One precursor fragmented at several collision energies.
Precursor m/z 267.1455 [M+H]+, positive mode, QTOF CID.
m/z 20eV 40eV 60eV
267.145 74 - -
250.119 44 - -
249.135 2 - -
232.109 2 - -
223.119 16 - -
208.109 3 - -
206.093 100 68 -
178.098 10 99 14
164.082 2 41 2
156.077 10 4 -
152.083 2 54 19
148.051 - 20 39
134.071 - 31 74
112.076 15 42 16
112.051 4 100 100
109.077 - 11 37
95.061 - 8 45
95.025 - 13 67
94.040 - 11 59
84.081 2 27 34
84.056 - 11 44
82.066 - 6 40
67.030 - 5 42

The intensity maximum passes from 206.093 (C10H12N3O2+) at low energy to 112.051 (C4H6N3O+) at high energy.
What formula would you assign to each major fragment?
250.119 C12H16N3O3+, 223.119 C10H15N4O2+, 206.093 C10H12N3O2+, 178.098 C9H12N3O+, 164.082 C8H10N3O+, 156.077 C6H10N3O2+, 152.083 C7H10N3O+, 148.051 C7H6N3O+
Neutral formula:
C12H18N4O3
Structure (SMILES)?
CC1NC(=O)CCC1Nc1cncc(OCCO)n1
